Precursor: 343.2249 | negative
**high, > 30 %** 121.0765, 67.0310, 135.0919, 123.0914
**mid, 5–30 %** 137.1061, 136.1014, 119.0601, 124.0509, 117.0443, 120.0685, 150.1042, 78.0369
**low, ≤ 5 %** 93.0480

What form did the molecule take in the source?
[M-H]-
Which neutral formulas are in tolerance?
C18H28N6O (-0.8 ppm), C20H37ClS (+5.0 ppm), C22H32O3 (-8.6 ppm); 17 CHNOPSFCl formulas within 10 ppm
Molecular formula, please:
C18H28N6O
Note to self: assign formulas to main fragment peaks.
137.1061 C8H13N2-; 136.1014 C8H12N2-; 135.0919 C8H11N2-; 124.0509 C5H6N3O-; 123.0914 C7H11N2-; 121.0765 C7H9N2-; 119.0601 C7H7N2-; 67.0310 C3H3N2-
rdbe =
8
Anyone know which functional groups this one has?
amide; tertiary amine; piperidine; pyrazole
Resolved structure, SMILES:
CNC(=O)c1ccn(C2CCCN(Cc3c[nH]nc3C(C)(C)C)C2)n1
MS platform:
Bruker timsTOF Pro 2
Which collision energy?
60 eV
Collision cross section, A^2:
178.1
